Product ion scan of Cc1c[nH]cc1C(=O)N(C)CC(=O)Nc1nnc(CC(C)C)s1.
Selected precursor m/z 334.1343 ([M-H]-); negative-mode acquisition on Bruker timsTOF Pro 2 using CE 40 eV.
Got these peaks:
ions <- data.frame(mass = c(68.002, 112.052, 127.063, 193.109, 227.097),
  intensity = c(6, 100, 21, 4, 20),
  ion = c(NA, NA, NA, NA, "C9H15N4OS-"))
CCS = 189.1
